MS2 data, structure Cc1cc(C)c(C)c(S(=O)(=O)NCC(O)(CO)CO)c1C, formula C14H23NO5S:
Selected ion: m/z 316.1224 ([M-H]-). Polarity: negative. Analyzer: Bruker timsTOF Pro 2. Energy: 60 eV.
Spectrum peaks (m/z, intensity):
(212.075 158) "C10H14NO2S-"
(149.096 49)
(148.113 28)
(133.103 21) "C10H13-"
(92.989 22) "CH3NO2S-"
(78.973 1000) "HNO2S-"
(77.965 97) "NO2S-"
(63.962 56) "O2S-"
CCS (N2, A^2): 173.5
